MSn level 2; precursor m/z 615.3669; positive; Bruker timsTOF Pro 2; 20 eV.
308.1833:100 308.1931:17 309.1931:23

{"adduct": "[2M+H]+", "formula": "C17H25NO4", "fragments": "308.1833 C17H26NO4+"}
